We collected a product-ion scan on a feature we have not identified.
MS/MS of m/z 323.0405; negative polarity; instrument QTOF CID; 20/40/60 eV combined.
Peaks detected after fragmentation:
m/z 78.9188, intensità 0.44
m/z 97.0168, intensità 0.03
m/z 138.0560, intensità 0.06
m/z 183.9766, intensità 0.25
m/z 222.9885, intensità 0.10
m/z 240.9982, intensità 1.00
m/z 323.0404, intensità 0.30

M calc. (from [M-H]-): 323.0405 + 1.0073 = 324.0478 Da
Elemental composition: C14H17BrN2O2, +1.3 ppm, RDBE 7.
Interpretation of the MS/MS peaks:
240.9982 C9H10BrN2O-, loss of C5H6O
222.9885 C9H8BrN2-, loss of C5H8O2
183.9766 C7H7BrN-, loss of C7H9NO2
138.0560 C7H8NO2-, loss of C7H8BrN
78.9188 Br-, loss of C14H16N2O2; bromide
Here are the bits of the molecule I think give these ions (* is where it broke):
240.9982 *NCC(=O)Nc1ccc(Br)cc1C
183.9766 *Nc1ccc(Br)cc1C
138.0560 *C(=O)CNC(=O)CCC=C
Structure: C=CCCC(=O)NCC(=O)Nc1ccc(Br)cc1C (C14H17BrN2O2).
